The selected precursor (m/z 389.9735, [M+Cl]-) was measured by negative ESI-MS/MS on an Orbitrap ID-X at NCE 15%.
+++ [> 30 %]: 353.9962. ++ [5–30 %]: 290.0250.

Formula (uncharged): C12H15Cl2NO5S
Which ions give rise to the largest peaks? 353.9962 C12H14Cl2NO5S-, 290.0250 C11H13ClNO4S-
Ring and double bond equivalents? 5
Assign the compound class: Benzenoids > Benzene and substituted derivatives > Benzenesulfonyl compounds
Title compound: thiamphenicol
Candidate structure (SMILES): N(C(=O)C(Cl)Cl)C(CO)C(O)c1ccc(S(C)(=O)=O)cc1
